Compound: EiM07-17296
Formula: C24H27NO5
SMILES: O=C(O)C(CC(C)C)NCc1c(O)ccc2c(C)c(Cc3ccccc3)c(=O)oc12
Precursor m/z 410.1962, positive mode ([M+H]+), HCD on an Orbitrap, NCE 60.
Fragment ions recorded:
mz_values = [86.0959, 135.0435, 251.1059, 173.0594, 109.0279, 91.0537, 205.1006, 143.0850, 236.0824, 208.0875, 129.0694, 223.1108, 201.0538, 44.0493, 233.0950, 132.1012];
intensity_values = [100, 22, 10, 7, 7, 6, 6, 6, 5, 5, 5, 5, 4, 4, 3, 3];
annotation = ["C5H12N+", "", "C17H15O2+", "C11H9O2+", "C6H5O2+", "C7H7+", "C16H13+", "", "C16H12O2+", "C15H12O+", "", "C16H15O+", "C12H9O3+", "C2H6N+", "C17H13O+", "C6H14NO2+"]
